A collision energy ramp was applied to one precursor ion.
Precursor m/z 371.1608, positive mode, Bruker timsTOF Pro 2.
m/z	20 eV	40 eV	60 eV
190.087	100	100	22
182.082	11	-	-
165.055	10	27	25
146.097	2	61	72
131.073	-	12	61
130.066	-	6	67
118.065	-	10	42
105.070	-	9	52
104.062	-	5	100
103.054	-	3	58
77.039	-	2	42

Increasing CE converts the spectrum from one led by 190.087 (C11H12NO2+) to one led by 104.062 (C8H8+).
How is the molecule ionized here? [M+H]+. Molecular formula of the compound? C20H22N2O5. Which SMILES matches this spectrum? COc1ccc(OC)c(C(=O)NC(C)c2ccc(N3CCOC3=O)cc2)c1.
